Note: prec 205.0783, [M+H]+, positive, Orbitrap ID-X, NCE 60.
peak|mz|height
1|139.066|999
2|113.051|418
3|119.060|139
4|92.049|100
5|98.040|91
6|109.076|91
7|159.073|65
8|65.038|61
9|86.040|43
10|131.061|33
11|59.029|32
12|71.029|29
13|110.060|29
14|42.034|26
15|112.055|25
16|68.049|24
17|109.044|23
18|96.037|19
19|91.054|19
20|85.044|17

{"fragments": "139.066 C7H8FN2+, 119.060 C7H7N2+, 113.051 C5H6FN2+", "formula": "C8H10F2N2O2", "rdbe": "4", "smiles": "Cc1cc(C(F)F)nn1C(C)C(=O)O"}
